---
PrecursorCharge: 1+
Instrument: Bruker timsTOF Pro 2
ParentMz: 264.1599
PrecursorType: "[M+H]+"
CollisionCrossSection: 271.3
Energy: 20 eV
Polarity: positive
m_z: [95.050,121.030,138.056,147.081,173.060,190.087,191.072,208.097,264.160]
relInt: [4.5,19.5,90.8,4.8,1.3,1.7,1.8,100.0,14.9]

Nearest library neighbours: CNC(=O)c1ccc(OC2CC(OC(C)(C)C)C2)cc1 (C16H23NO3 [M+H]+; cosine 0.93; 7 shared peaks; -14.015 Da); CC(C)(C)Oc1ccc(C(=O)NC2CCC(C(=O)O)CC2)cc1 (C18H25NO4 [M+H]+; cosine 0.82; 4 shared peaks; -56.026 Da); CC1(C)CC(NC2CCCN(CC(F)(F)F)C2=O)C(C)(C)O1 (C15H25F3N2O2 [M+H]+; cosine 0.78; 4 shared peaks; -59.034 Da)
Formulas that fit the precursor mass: C8H21N7OS (-0.8 ppm), C15H21NO3 (+1.8 ppm), C12H22FNO4 (-2.5 ppm), C10H22ClN5O (+5.1 ppm), C8H18FN7O2 (+7.7 ppm); 8 CHNOPSFCl formulas within 10 ppm
Give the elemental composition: C15H21NO3
Which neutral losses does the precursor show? C4H8 (butene) to 208.097
Functional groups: amide; benzene ring
Deduced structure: CC(C)(C)OC1CC(Oc2ccc(C(N)=O)cc2)C1
